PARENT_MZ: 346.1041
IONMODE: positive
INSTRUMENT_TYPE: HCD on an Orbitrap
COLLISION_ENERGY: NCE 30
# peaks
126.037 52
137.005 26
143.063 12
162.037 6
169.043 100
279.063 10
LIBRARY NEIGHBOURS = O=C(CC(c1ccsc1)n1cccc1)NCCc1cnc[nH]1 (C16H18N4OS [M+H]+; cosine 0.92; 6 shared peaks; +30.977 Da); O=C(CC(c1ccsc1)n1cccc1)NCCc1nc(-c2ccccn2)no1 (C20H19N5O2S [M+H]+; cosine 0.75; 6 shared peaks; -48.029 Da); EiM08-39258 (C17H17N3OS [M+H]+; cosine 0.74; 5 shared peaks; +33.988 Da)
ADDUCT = [M+H]+
NEUTRAL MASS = 345.0970
CANDIDATE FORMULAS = C9H21ClN5O5P (-0.2 ppm), C17H19N3OS2 (-0.4 ppm), C11H16ClF4N5O (-3.3 ppm); 37 CHNOPSFCl formulas within 5 ppm
FORMULA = C17H19N3OS2
PRECURSOR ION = C17H20N3OS2+
NAME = EiM08-39271
SMILES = Cc1csc(CCNC(=O)CC(c2ccsc2)n2cccc2)n1
